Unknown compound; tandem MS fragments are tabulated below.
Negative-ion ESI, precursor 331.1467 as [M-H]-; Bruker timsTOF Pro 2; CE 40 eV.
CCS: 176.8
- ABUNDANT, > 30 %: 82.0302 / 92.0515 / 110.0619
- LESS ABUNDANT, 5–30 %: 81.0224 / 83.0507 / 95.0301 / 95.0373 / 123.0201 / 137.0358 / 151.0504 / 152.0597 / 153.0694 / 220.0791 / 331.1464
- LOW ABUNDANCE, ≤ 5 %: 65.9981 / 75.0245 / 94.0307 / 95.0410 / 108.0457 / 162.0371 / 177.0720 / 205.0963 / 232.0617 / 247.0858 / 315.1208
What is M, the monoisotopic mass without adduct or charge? 332.1536
What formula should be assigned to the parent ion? C18H20FN2O3-
What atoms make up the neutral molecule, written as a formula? C18H21FN2O3
rdbe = 9
Any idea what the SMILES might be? CCc1noc(C)c1C(=O)NC1(c2cccc(F)c2)CCOCC1
